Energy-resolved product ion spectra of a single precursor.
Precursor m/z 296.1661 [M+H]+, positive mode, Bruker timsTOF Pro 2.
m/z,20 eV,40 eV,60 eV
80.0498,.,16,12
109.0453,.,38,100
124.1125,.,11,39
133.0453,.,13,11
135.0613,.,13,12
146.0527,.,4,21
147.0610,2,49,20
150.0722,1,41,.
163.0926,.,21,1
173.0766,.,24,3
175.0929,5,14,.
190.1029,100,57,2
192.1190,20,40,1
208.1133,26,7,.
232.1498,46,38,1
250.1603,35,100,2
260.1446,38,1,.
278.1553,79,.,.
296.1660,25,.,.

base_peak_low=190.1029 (C12H13FN+); base_peak_high=109.0453 (C7H6F+)
MS2 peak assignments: 278.1553 C16H21FNO2+; 260.1446 C16H19FNO+; 250.1603 C15H21FNO+; 232.1498 C15H19FN+; 208.1133 C12H15FNO+; 192.1190 C12H15FN+; 190.1029 C12H13FN+; 175.0929 C12H12F+
Elemental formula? C16H22FNO3
Propose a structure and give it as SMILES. CC(C)(O)C(=O)N1CCC(O)(Cc2cccc(F)c2)CC1
